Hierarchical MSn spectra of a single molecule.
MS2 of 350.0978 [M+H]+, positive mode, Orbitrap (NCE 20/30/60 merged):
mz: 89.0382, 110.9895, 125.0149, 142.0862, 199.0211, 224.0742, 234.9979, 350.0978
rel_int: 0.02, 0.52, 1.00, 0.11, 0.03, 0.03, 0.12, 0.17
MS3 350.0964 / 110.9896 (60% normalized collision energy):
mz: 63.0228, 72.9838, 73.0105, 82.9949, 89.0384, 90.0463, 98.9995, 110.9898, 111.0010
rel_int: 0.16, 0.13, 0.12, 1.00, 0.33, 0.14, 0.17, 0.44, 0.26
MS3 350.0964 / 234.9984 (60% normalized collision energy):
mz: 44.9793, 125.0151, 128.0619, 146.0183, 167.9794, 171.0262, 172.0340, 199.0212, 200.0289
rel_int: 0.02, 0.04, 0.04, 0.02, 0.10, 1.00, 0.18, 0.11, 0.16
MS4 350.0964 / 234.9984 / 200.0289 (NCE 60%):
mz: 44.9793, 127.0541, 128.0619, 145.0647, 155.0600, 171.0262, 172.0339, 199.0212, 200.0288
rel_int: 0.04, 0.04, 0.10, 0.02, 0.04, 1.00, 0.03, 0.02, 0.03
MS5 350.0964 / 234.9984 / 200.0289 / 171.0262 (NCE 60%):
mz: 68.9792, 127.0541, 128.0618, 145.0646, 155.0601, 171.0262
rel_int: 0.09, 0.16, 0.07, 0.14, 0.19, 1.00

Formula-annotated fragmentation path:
C18H21ClNO2S+, minus C13H18ClNO gives C5H3OS+
{"formula": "C18H20ClNO2S", "smiles": "O=C(c1ccsc1)N1CCC(COCc2ccc(Cl)cc2)CC1"}
